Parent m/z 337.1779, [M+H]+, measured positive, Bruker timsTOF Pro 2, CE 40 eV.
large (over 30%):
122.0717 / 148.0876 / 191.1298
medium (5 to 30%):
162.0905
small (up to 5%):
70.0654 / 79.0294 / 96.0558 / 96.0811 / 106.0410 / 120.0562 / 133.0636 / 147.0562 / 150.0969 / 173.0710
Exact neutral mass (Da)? 336.1699. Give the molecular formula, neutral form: C18H20N6O. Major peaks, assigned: 191.1298 C10H15N4+; 148.0876 C8H10N3+; 122.0717 C6H8N3+; 96.0811 C6H10N+. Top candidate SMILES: CC(c1nc2ccccc2c(=O)[nH]1)N1CCN(c2ncccn2)CC1.
